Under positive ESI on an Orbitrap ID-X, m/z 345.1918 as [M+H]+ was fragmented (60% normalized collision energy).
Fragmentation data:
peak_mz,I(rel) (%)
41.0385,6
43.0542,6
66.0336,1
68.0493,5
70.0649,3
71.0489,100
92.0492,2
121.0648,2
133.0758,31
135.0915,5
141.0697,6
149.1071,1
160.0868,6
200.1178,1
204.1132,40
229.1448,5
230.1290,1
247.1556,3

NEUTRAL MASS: 344.1848
PRECURSOR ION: C18H25N4O3+
FRAGMENTS: 229.1448 C13H17N4+, 204.1132 C11H14N3O+, 160.0868 C9H10N3+, 133.0758 C8H9N2+, 71.0489 C4H7O+, 68.0493 C4H6N+, 43.0542 C3H7+, 41.0385 C3H5+
FORMULA: C18H24N4O3
RDBE: 9
GROUPS: amide; piperazine; pyrimidine
SMILES: C1CCC(C(=O)N2CCN(C(=O)c3cc(C)nc(C4CC4)n3)CC2)O1
